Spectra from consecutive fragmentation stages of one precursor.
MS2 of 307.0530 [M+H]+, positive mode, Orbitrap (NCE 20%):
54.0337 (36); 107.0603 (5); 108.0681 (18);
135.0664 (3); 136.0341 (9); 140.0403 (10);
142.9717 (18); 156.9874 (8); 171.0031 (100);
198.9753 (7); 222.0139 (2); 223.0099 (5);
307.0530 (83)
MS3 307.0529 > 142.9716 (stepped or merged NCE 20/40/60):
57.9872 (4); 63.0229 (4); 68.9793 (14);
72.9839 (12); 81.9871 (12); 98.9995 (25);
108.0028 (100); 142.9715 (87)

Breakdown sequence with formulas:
C12H12ClN6S+ -(C6H8N6)-> C6H4ClS+
What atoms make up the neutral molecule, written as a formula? C12H11ClN6S. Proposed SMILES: Clc1ccc(SCCNc2ccc3nnnn3n2)cc1.
